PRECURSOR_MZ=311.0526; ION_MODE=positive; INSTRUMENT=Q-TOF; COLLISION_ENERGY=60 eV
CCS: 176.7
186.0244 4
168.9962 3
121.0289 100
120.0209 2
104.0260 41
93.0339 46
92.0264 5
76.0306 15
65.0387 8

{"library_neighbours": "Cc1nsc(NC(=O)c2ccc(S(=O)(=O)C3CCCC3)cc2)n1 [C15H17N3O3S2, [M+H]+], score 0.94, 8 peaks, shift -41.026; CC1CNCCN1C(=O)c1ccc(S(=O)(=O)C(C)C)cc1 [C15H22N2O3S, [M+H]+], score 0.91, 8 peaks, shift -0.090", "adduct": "[M+H]+", "neutral_mass": "310.0446", "formula": "C13H14N2O3S2", "smiles": "O=C(Nc1nccs1)c1ccc(S(=O)(=O)C(C)C)cc1"}
